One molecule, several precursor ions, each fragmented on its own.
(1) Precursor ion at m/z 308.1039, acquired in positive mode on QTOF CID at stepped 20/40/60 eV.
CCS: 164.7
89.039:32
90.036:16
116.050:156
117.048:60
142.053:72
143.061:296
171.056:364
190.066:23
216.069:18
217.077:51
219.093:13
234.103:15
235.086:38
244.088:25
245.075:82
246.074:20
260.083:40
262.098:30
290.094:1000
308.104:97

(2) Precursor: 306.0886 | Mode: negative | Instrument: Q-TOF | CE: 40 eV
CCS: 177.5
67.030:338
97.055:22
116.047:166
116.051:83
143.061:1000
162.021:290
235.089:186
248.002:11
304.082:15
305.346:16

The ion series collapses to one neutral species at 307.0966 from 308.1039 as [M+H]+, 307.0959 from 306.0886 as [M-H]-.
{"formula": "C17H13N3O3", "fragments": "from the [M-H]- precursor, 162.021 C8H4NO3-; 143.061 C9H7N2-; 67.030 C3H3N2-", "smiles": "O=C(O)c1cccc(NC(=O)c2cccc(-n3cccn3)c2)c1"}
